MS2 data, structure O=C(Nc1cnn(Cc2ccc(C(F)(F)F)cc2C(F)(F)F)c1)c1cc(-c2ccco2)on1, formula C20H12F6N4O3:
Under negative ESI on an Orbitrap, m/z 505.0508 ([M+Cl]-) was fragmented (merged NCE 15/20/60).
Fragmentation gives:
(65.9981 33%)
(134.0243 100%)
(300.0241 5%)
(403.0632 6%)
